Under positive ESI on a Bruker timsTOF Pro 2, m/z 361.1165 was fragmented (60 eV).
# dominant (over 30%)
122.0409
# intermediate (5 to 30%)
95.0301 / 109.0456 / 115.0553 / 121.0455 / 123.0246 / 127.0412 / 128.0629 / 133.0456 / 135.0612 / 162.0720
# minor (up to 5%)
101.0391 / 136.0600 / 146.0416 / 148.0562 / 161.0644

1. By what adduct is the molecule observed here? [M+H]+
2. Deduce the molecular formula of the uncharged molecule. C19H15F3N2O2
3. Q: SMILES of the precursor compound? O=C(NCCc1coc(-c2ccc(F)cc2)n1)C(F)(F)c1ccccc1
4. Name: 2,2-difluoro-N-{2-[2-(4-fluorophenyl)-1,3-oxazol-4-yl]ethyl}-2-phenylacetamide
